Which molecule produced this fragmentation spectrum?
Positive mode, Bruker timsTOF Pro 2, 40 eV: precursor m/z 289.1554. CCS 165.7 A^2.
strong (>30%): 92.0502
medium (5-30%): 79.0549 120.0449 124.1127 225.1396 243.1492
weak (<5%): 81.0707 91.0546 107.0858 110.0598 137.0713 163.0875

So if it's [M+H]+, the molecule itself is 289.1554 - 1.0073 = 288.1481 Da.
10 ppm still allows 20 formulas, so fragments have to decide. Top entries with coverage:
C9H20N8OS +0.2 ppm, 95%
C16H20N2O3 +2.5 ppm, 100%
C14H17FN6 -6.1 ppm, 88%
C10H21N6O2P +6.1 ppm, 96%
C9H17FN8O2 +7.9 ppm, 96%
Only C16H20N2O3 explains m/z 225.1396, assigning it to C15H17N2+; C10H21N6O2P does not.
Scoring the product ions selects C16H20N2O3 (mass error +2.5 ppm, RDBE 8).
Assigned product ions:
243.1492 C15H19N2O+, loss of formic acid (or H2O + CO) (CH2O2)
124.1127 C8H14N+, loss of C8H7NO3
120.0449 C7H6NO+, loss of C9H15NO2
92.0502 C6H6N+, loss of C10H15NO3
79.0549 C6H7+, loss of C10H14N2O3
Structure: Cc1cccc(C(=O)N2C(C(=O)O)CC3CCCCC32)n1 (C16H20N2O3).
A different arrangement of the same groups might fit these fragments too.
